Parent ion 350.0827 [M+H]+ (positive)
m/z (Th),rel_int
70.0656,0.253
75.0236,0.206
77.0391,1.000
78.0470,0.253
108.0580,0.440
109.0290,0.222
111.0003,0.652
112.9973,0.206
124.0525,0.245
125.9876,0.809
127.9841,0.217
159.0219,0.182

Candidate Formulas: C14H20ClNO5S (+1.0 ppm), C13H17F2N3O2S2 (+6.9 ppm), C13H17FNO7P (+7.9 ppm); 102 CHNOPSFCl formulas within 10 ppm
Formula: C14H20ClNO5S
Groups: methoxy, sulfonamide, benzene ring, morpholine, aryl chloride
Smiles: COc1cc(S(=O)(=O)N2CC(C)OC(C)C2)c(OC)cc1Cl
Name: 4-(4-chloro-2,5-dimethoxybenzenesulfonyl)-2,6-dimethylmorpholine
Instrument: Bruker timsTOF Pro 2
Collision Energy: 60 eV
Ccs: 175.4
